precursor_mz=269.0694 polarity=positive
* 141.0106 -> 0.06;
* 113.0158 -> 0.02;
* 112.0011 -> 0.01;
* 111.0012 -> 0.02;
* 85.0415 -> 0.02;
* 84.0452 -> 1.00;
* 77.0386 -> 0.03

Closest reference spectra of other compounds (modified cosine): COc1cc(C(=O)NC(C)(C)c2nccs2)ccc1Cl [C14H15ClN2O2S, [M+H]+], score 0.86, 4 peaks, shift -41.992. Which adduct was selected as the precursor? [M+H]+. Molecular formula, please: C12H13ClN2O3. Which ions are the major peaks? 141.0106 C7H6ClO+; 84.0452 C4H6NO+. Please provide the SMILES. N1CC(NC(=O)COc2ccc(Cl)cc2)CC1=O. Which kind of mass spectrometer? Bruker timsTOF Pro 2. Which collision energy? 40 eV.
